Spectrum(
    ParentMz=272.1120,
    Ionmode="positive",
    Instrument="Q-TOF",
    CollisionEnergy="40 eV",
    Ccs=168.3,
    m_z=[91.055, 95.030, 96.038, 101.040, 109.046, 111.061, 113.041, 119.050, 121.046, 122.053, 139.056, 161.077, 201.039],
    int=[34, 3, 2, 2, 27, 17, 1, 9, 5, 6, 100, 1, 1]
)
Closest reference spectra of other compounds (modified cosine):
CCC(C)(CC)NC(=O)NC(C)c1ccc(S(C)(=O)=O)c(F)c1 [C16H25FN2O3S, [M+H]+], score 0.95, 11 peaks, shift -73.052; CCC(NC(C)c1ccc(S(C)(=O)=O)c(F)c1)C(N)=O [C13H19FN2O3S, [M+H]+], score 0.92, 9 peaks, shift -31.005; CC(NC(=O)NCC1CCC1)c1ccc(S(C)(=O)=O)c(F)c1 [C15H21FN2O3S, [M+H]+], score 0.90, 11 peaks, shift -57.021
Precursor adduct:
[M+H]+
Give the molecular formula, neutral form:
C13H18FNO2S
Main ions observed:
122.053 C8H7F+, 121.046 C8H6F+, 109.046 C7H6F+, 95.030 C6H4F+
Are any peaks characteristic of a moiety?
109.046 = fluorobenzyl
Detected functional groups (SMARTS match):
sulfone; secondary amine; benzene ring; aryl fluoride
SMILES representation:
C=C(C)CNC(C)c1ccc(S(C)(=O)=O)c(F)c1
